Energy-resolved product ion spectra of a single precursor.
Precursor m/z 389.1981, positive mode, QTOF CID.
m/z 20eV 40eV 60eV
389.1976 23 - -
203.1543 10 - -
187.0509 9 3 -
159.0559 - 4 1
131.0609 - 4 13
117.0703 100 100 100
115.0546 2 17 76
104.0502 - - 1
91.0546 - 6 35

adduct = [M+H]+
fragments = 203.1543 C13H19N2+, 131.0609 C8H7N2+, 117.0703 C9H9+, 115.0546 C9H7+, 91.0546 C7H7+
formula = C23H24N4O2
smiles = O=C(Cn1c(=O)cnc2ccccc21)N1CCN(CC=Cc2ccccc2)CC1
name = 1-{2-oxo-2-[4-(3-phenylprop-2-en-1-yl)piperazin-1-yl]ethyl}-1,2-dihydroquinoxalin-2-one
